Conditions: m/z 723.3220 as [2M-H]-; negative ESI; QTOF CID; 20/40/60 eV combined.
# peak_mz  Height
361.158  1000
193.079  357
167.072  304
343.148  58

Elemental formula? C19H23FN2O4
Structure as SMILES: C1CCCC(CC(=O)Nc2cc(N3CCCC3=O)ccc2F)(C(=O)O)C1
